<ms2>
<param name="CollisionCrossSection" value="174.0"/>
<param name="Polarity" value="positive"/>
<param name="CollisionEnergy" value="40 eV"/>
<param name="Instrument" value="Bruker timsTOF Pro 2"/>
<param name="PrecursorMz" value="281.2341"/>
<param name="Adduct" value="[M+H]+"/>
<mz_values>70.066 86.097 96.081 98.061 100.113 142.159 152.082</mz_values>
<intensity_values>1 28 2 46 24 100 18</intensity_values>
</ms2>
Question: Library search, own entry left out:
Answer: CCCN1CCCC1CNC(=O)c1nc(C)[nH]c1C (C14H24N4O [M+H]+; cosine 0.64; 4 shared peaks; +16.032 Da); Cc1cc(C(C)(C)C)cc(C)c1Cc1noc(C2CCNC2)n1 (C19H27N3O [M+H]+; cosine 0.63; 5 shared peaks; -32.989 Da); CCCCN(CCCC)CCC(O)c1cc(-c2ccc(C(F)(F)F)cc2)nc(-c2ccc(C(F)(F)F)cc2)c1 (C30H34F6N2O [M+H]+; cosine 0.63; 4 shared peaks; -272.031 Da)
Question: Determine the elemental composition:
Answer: C15H28N4O
Question: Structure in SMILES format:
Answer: CC(C)CN(Cc1nnc(N2CCCC2)o1)CC(C)C
Question: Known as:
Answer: bis(2-methylpropyl)({[5-(pyrrolidin-1-yl)-1,3,4-oxadiazol-2-yl]methyl})amine
